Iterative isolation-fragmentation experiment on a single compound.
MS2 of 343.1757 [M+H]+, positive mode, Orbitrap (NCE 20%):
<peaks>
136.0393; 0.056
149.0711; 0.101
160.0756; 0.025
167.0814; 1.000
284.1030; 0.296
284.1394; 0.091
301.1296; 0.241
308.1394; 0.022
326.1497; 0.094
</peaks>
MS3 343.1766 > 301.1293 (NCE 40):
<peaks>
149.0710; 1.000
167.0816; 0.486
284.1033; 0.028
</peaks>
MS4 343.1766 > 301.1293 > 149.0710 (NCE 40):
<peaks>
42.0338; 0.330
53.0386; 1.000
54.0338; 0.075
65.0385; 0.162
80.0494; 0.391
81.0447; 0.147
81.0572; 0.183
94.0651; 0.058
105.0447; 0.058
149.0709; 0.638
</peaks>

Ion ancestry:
C18H23N4O3+ -(C3H6)-> C15H17N4O3+ -(C7H8N2O2)-> C8H9N2O+
formula	C18H22N4O3
smiles	CC(C)Oc1ccc(NC(=O)c2cc(C3CC3)n(C)n2)cc1C(N)=O
